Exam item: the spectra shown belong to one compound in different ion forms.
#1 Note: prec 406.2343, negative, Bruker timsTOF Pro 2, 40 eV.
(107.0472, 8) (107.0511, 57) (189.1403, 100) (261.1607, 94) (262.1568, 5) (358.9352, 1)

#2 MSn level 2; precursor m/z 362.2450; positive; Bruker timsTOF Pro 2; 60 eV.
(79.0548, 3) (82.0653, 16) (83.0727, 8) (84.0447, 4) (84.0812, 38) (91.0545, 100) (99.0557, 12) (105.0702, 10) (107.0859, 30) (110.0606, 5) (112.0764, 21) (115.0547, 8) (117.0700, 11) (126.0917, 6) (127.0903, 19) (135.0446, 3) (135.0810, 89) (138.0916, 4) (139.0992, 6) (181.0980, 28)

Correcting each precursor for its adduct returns 361.2361 from 406.2343 as [M+HCOO]-, 361.2377 from 362.2450 as [M+H]+.
Formula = C20H31N3O3
Fragments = from the [M+HCOO]- precursor, 262.1568 C14H20N3O2-; 261.1607 C15H21N2O2-; 189.1403 C12H17N2-; 107.0511 C7H7O-
Smiles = Cc1cccc(OC(C)C(=O)NC2CCN(C(=O)NC(C)(C)C)CC2)c1
Name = N-tert-butyl-4-[2-(3-methylphenoxy)propanamido]piperidine-1-carboxamide
